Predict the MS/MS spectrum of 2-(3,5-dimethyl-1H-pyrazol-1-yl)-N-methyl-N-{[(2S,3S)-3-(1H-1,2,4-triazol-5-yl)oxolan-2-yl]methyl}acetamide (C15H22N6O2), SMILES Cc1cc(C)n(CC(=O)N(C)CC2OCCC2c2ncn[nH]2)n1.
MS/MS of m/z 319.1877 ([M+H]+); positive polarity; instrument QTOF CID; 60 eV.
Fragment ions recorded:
mass=68.0503; h=9
mass=77.0392; h=3
mass=78.0344; h=6
mass=79.0549; h=12
mass=80.0501; h=9
mass=82.0406; h=15
mass=82.0654; h=12
mass=83.0494; h=6
mass=92.0497; h=5
mass=95.0610; h=5
mass=96.0558; h=9
mass=96.0809; h=3
mass=107.0482; h=6
mass=108.0559; h=14
mass=109.0762; h=100
mass=110.0721; h=40
mass=122.0715; h=19
mass=124.0872; h=10
mass=134.0713; h=6
mass=152.0823; h=25
Collision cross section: 172.0
